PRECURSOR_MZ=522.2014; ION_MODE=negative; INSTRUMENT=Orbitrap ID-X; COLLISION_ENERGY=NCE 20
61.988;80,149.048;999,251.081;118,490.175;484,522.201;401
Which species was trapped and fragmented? [M-H]-
Which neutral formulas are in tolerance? C26H29F4N3O4 (-1.4 ppm), C20H38F4N3O2PS2 (+1.4 ppm), C26H30ClN7O3 (-2.3 ppm), C21H41ClF2NO5PS (-2.5 ppm), C31H29N3O5 (-3.9 ppm); 169 CHNOPSFCl formulas within 5 ppm
Give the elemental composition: C31H29N3O5
Determine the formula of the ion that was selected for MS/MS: C31H28N3O5-
Which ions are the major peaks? 490.175 C30H24N3O4-, 251.081 C15H11N2O2-, 149.048 C8H7NO2-
In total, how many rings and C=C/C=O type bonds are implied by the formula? 19
Compound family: Benzodiazines
Q: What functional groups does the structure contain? amide; lactam; phenol; methoxy; aniline nitrogen; benzene ring
Which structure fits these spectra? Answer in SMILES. COc1ccc(C2Nc3cccc(O)c3C(=O)N2Cc2ccccc2)cc1COc1ccc(NC(C)=O)cc1
